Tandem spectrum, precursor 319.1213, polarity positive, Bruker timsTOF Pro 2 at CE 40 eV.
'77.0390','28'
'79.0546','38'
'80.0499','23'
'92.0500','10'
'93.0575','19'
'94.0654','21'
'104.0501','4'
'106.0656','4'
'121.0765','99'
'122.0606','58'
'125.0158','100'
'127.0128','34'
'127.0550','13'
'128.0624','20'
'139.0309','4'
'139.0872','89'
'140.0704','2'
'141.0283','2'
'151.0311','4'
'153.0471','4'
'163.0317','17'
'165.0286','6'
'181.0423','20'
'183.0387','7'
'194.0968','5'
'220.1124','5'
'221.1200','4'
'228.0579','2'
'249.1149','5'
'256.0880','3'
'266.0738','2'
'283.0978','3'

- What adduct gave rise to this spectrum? [M+H]+
- Possible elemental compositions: C14H22O6S (+1.0 ppm), C17H19ClN2O2 (+1.6 ppm), C7H17ClF2N8O2 (+2.9 ppm), C11H20F2O8 (+4.4 ppm); 59 CHNOPSFCl formulas within 10 ppm
- Molecular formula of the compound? C17H19ClN2O2
- Which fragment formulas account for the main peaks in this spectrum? 139.0872 C7H11N2O+, 125.0158 C7H6Cl+, 122.0606 C7H8NO+, 121.0765 C7H9N2+, 79.0546 C6H7+
- Signature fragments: 125.0158 = chlorobenzyl; 77.0390 = phenyl
- Resolved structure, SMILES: O=C(CCCc1ccc(Cl)cc1)NCc1cccc(CO)n1
